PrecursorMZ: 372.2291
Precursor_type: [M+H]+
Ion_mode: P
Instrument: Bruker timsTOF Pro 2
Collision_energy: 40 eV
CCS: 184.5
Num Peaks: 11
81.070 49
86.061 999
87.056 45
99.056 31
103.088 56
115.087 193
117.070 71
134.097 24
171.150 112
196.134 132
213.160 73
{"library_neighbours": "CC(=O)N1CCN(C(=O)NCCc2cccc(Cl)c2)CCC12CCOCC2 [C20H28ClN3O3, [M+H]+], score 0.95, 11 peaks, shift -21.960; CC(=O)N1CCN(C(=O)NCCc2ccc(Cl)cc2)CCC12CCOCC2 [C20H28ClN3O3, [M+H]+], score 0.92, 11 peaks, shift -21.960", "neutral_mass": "371.2209", "candidate_formulas": "C15H35Cl2N5O (-0.1 ppm), C21H29N3O3 (+2.5 ppm), C12H34N7O2PS (-3.8 ppm), C16H35FNO5P (-5.0 ppm), C17H25N9O (+9.7 ppm); 42 CHNOPSFCl formulas within 10 ppm", "formula": "C21H29N3O3", "fragments": "213.160 C11H21N2O2+; 196.134 C11H18NO2+; 171.150 C9H19N2O+; 115.087 C5H11N2O+; 86.061 C4H8NO+", "name": "7-acetyl-N-(2,3-dihydro-1H-inden-2-yl)-3-oxa-7,10-diazaspiro[5.6]dodecane-10-carboxamide", "smiles": "CC(=O)N1CCN(C(=O)NC2Cc3ccccc3C2)CCC12CCOCC2"}
